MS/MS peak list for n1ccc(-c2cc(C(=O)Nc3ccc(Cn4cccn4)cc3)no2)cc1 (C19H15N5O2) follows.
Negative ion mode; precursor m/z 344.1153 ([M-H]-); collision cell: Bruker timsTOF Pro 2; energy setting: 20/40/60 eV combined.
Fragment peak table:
66.000/6;
103.030/13;
145.041/100;
196.088/3
CCS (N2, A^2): 276.3
